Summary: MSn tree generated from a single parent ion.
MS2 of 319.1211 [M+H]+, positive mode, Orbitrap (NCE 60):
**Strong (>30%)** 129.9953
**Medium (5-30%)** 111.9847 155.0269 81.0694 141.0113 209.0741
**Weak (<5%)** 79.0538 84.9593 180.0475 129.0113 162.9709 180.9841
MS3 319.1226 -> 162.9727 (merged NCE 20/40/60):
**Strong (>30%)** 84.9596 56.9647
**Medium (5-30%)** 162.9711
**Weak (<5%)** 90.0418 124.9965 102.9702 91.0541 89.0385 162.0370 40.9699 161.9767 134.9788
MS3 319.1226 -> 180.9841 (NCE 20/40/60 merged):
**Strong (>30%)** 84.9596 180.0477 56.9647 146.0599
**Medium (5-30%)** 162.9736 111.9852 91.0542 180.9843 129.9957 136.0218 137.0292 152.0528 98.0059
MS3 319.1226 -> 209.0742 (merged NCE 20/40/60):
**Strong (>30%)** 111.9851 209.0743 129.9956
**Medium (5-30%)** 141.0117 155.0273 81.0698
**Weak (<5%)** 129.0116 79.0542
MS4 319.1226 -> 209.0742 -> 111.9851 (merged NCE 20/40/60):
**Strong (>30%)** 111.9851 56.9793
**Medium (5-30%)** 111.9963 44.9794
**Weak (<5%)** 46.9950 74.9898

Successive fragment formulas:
C15H19N4O2S+ -(C8H18N3)-> C7HNO2S+
C15H19N4O2S+ -(C5H6N2O)-> C10H13N2OS+ -(C6H11N)-> C4H2NOS+
Question: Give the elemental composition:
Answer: C15H18N4O2S
Question: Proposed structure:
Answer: Cc1cnc(OCC2CCCN(C(=O)c3cscn3)C2)nc1
